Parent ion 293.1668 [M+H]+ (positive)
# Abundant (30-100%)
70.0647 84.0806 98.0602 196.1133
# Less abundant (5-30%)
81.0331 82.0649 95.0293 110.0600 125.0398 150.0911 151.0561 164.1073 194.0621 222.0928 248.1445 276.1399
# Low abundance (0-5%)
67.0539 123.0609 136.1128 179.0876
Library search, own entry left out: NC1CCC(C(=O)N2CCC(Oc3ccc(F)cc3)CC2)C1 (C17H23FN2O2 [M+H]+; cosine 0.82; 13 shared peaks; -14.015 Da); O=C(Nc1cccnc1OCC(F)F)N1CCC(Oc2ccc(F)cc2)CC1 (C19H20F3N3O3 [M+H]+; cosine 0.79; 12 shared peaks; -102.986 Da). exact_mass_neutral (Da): 292.1587. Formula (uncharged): C16H21FN2O2. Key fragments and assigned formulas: 98.0602 C5H8NO+; 84.0806 C5H10N+; 70.0647 C4H8N+. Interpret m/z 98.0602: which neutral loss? C11H14FNO. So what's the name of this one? (1s,3s)-3-[4-(3-fluorophenoxy)piperidine-1-carbonyl]cyclobutan-1-amine. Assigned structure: NC1CC(C(=O)N2CCC(Oc3cccc(F)c3)CC2)C1. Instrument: Bruker timsTOF Pro 2. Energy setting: 40 eV. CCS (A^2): 176.4.
